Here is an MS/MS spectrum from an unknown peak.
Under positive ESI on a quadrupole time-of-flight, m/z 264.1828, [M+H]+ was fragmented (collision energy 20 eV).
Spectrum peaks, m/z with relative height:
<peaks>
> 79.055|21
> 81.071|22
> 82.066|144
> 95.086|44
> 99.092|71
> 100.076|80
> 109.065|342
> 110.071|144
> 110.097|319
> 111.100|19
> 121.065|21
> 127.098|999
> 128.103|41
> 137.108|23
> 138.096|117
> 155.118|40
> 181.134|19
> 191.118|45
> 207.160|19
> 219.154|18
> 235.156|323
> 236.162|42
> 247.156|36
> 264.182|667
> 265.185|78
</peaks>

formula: C13H21N5O
smiles: CCn1cc(CNC(=O)C2NCC23CCCC3)nn1
